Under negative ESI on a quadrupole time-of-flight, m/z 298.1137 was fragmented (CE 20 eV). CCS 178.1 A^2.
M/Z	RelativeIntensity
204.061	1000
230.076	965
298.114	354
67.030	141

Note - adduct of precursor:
[M-H]-
What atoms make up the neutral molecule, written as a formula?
C15H17N5S
Deduce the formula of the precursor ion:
C15H16N5S-
Annotate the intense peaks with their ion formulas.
230.076 C12H12N3S-, 204.061 C10H10N3S-, 67.030 C3H3N2-
Canonical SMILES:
CCc1ccc(-c2nnc(SCCn3ccnc3)[nH]2)cc1
